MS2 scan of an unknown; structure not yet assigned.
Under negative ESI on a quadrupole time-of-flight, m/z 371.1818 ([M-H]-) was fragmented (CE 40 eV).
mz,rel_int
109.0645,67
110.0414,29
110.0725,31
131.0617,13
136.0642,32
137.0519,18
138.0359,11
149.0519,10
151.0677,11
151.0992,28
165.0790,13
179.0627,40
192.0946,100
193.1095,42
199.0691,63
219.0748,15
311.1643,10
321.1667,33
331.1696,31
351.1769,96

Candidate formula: C16H23F3N6O. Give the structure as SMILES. CCc1nc(CN2CCOCC2c2c(C)nn(CC(F)(F)F)c2C)n[nH]1.
